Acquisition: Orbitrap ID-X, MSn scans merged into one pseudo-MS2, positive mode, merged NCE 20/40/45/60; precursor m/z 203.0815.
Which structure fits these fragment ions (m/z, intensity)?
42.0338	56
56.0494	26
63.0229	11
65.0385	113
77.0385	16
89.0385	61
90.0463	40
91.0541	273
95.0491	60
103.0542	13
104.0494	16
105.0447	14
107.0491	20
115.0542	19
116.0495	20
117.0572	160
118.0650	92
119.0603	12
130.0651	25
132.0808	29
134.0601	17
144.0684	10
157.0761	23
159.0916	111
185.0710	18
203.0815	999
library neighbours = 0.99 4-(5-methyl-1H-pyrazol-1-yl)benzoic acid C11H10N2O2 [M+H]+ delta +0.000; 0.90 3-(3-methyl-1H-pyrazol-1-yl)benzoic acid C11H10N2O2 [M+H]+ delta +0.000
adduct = [M+H]+
neutral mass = 202.0742
candidate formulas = C11H10N2O2 (0.0 ppm), C8H14ClF3 (+3.0 ppm), C6H11ClN6 (+4.2 ppm), C6H13F3N2S (-4.6 ppm)
formula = C11H10N2O2
precursor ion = C11H11N2O2+
fragments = 159.0916 C10H11N2+, 95.0491 C6H7O+, 89.0385 C7H5+
rdbe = 8
smiles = Cc1ccn(-c2ccc(C(=O)O)cc2)n1
